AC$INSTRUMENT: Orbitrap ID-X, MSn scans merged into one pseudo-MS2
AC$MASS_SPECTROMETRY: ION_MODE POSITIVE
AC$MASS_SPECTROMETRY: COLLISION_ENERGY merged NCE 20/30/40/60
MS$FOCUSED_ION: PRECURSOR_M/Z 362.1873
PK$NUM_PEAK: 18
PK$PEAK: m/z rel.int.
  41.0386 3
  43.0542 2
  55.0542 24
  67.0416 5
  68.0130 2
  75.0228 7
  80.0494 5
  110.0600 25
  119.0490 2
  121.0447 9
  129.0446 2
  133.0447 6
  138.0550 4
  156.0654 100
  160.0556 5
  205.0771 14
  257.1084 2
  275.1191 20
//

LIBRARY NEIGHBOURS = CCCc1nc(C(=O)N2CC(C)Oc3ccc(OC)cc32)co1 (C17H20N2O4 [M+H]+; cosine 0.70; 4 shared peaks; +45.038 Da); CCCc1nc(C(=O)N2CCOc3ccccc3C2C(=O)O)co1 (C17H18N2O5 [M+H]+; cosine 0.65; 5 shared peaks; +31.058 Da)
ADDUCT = [M+H]+
NEUTRAL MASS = 361.1802
FORMULA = C19H24FN3O3
RDBE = 9
GROUPS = amide, tertiary amine, benzene ring, morpholine, aryl fluoride
SMILES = n1c(C(=O)NCC(c2ccc(F)cc2)N2CCOCC2)coc1CCC
